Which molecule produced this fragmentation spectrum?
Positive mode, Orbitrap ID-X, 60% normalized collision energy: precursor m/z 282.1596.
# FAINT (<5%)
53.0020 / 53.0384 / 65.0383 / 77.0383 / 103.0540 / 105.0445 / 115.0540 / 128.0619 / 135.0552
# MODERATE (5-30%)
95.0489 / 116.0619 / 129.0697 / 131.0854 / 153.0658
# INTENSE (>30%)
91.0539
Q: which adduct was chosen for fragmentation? [M+H]+
Enter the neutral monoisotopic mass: 281.1528
What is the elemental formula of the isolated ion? C17H20N3O+
What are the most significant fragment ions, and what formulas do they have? 131.0854 C10H11+; 129.0697 C10H9+; 116.0619 C9H8+; 115.0540 C9H7+; 103.0540 C8H7+; 91.0539 C7H7+
m/z 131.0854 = C10H11+
What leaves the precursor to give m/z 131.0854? C7H9N3O
Telltale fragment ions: 91.0539 = benzyl/tropylium; 77.0383 = phenyl
Neutral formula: C17H19N3O
double_bond_equivalents: 10
Functional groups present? amide, benzene ring, pyrazole
Proposed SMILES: O=C(NC(c1ccccc1)C1CC1)c1cc(C2CC2)[nH]n1
